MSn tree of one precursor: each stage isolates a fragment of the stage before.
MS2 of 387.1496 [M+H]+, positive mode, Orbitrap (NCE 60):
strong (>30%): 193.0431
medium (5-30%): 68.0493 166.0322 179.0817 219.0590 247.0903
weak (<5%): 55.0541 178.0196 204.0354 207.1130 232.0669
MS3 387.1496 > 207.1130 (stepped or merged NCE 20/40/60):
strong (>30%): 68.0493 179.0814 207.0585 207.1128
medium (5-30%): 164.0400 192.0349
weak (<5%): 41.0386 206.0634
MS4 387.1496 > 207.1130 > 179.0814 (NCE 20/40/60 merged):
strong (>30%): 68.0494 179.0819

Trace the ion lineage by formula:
C19H23N4O3S+ -(C8H8N2OS)-> C11H15N2O2+ -(C2H4)-> C9H11N2O2+
Neutral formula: C19H22N4O3S
Which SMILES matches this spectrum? COc1ccc2sc(N3CCC(N4CC(=O)N(C5CC5)C4=O)CC3)nc2c1
